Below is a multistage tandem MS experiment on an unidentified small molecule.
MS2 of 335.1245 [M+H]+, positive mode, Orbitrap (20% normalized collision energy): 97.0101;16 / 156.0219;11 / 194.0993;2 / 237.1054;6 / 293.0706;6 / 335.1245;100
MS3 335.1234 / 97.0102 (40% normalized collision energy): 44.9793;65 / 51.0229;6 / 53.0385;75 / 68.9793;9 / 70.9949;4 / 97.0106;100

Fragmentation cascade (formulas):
C17H23N2OS2+, minus C12H18N2OS gives C5H5S+
Which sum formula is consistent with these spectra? C17H22N2OS2
Inferred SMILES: Cc1csc(C(=O)NCC2CCN(Cc3ccsc3)CC2)c1
